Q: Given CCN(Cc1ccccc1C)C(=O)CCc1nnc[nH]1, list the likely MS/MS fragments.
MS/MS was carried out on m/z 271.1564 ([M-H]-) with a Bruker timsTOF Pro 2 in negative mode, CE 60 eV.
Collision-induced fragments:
STRONG (over 30%): m/z 94.042 81.034
MEDIUM (5 to 30%): m/z 122.036 95.026
WEAK (up to 5%): m/z 96.058 119.036
CCS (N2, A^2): 166.0
